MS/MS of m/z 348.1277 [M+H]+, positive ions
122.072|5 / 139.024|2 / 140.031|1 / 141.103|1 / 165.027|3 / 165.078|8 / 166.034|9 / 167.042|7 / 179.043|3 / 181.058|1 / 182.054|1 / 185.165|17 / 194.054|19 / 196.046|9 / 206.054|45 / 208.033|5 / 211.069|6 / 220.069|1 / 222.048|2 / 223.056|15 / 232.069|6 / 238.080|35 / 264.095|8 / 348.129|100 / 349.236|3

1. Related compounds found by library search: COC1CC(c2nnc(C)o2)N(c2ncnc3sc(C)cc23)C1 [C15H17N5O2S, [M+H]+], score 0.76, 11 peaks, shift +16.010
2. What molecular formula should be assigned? C16H15F2N5O2
3. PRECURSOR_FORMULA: C16H16F2N5O2+
4. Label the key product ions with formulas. 238.080 C11H10F2N3O+; 206.054 C10H6F2N3+; 194.054 C9H6F2N3+
5. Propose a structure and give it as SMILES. COC1CC(c2nnc(C)o2)N(c2ncnc3cc(F)c(F)cc23)C1
6. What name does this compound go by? 6,7-difluoro-4-[(2R,4S)-4-methoxy-2-(5-methyl-1,3,4-oxadiazol-2-yl)pyrrolidin-1-yl]quinazoline
7. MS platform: Bruker timsTOF Pro 2
8. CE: 20/40/60 eV combined
9. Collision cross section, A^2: 179.2
